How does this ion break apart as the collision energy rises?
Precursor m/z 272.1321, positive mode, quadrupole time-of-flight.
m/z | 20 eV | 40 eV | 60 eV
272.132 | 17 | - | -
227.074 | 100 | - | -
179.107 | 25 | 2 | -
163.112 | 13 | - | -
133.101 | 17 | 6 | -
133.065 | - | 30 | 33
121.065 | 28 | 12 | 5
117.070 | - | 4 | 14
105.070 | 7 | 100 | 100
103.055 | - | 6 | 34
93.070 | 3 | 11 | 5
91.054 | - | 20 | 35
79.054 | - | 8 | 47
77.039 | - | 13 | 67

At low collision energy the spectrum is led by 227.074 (C11H15O3S+); at high energy, 105.070 (C8H9+) takes over.
- Name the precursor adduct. [M+H]+
- Can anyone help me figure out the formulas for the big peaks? 227.074 C11H15O3S+; 163.112 C11H15O+; 133.101 C10H13+; 121.065 C8H9O+; 117.070 C9H9+; 105.070 C8H9+; 103.055 C8H7+; 93.070 C7H9+
- Elemental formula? C13H21NO3S
- Best-matching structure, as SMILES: COc1cc(C)c(C(C)C)cc1S(=O)(=O)N(C)C
